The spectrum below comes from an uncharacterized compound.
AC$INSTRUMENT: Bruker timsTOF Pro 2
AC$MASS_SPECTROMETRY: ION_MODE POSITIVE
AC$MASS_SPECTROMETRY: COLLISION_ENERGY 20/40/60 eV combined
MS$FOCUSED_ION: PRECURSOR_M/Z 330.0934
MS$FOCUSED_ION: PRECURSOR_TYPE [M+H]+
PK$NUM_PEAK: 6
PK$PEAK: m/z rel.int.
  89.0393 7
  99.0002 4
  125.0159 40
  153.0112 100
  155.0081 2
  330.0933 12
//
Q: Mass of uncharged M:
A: 329.0852
Q: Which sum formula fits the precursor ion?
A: C15H21ClNO3S+
Q: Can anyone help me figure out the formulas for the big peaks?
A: 153.0112 C8H6ClO+, 125.0159 C7H6Cl+, 89.0393 C7H5+
Q: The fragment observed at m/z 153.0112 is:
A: C8H6ClO+
Q: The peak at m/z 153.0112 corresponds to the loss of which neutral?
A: C7H15NO2S
Q: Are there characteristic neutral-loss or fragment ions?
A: 125.0159 = chlorobenzyl
Q: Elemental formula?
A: C15H20ClNO3S
Q: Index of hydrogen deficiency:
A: 6
Q: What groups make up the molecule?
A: amide; sulfone; benzene ring; aryl chloride
Q: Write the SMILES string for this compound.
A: Cc1cc(C(=O)NC2CCCCC2S(C)(=O)=O)ccc1Cl
